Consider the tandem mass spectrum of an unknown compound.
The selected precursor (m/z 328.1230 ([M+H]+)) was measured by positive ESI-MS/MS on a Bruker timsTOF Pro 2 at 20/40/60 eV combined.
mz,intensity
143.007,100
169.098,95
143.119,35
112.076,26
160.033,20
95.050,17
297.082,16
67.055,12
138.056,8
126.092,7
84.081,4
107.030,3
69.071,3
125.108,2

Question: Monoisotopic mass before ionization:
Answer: 327.1150
Question: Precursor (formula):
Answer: C15H20ClFN3O2+
Question: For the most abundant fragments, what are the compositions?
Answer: 297.082 C14H15ClFN2O2+; 169.098 C8H13N2O2+; 160.033 C7H8ClFN+; 143.119 C7H15N2O+; 143.007 C7H5ClF+; 138.056 C7H8NO2+; 112.076 C6H10NO+; 67.055 C5H7+
Question: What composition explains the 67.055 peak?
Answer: C5H7+
Question: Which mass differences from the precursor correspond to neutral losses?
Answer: CH5N (methylamine) to 297.082
Question: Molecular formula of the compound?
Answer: C15H19ClFN3O2
Question: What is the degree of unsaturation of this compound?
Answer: 7
Question: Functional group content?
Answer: amide, urea, benzene ring, aryl fluoride, aryl chloride
Question: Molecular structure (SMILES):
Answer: CNC(=O)C1CCCC1NC(=O)NCc1ccc(Cl)cc1F
